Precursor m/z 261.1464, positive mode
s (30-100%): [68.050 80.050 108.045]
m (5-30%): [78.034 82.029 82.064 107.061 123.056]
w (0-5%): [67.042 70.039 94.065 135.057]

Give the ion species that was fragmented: [M+H]+. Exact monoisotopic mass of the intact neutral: 260.1386. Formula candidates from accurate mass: C12H16N6O (+2.2 ppm), C11H20F4O2 (-3.1 ppm), C11H21ClN4O (-4.9 ppm); 14 CHNOPSFCl formulas within 10 ppm. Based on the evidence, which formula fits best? C12H16N6O. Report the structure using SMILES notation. Cn1cccc1C(=O)NC1CNCC1n1ccnn1. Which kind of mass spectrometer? Bruker timsTOF Pro 2. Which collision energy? 60 eV. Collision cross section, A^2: 157.0.
